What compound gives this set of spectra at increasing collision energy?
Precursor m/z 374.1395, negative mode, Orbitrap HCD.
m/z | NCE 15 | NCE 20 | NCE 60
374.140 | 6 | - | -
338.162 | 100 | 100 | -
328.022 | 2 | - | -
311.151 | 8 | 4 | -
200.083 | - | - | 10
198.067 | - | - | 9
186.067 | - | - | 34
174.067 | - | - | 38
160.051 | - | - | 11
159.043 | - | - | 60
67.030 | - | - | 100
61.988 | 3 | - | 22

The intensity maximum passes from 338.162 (C18H20N5O2-) at low energy to 67.030 (C3H3N2-) at high energy.
Selected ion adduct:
[M+Cl]-
Propose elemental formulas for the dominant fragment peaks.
338.162 C18H20N5O2-, 200.083 C11H10N3O-, 186.067 C10H8N3O-, 174.067 C9H8N3O-, 160.051 C8H6N3O-, 67.030 C3H3N2-
What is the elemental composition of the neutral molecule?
C18H21N5O2
Annotated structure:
COc1cccc2c(NC3CC(Cn4ccnc4)CC3O)ncnc12
